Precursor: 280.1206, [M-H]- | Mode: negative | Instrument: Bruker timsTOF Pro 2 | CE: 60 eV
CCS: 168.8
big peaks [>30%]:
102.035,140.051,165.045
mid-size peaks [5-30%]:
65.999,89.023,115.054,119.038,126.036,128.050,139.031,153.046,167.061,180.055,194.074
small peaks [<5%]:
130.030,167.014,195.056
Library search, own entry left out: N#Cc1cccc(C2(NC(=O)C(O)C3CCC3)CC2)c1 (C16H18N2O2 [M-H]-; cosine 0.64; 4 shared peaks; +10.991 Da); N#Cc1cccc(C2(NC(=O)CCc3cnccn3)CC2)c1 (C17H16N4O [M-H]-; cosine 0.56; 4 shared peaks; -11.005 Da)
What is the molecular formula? C15H15N5O
What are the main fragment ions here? 167.061 C11H7N2-, 165.045 C11H5N2-, 153.046 C10H5N2-, 140.051 C10H6N-, 139.031 C9H3N2-, 128.050 C9H6N-, 119.038 C5H3N4-, 102.035 C7H4N-
RDB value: 11
Putative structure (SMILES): CCn1nncc1C(=O)NC1(c2cccc(C#N)c2)CC1
Title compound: N-[1-(3-cyanophenyl)cyclopropyl]-1-ethyl-1H-1,2,3-triazole-5-carboxamide
